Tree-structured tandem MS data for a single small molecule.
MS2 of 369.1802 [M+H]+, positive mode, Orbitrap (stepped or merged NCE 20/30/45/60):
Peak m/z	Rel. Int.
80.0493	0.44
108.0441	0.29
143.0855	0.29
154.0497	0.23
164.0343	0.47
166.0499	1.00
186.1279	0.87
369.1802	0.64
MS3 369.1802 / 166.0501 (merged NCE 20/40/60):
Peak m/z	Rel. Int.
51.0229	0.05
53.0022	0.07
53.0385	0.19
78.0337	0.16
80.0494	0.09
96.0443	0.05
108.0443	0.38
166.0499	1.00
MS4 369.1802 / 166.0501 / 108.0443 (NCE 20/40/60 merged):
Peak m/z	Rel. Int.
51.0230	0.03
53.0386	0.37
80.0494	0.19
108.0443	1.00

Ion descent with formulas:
C21H25N2O4+, minus C13H17NO gives C8H8NO3+, minus C2H2O2 gives C6H6NO+
Molecular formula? C21H24N2O4
Tentative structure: COC(=O)c1cncc(C(=O)N2CCC(C(O)c3ccccc3C)CC2)c1
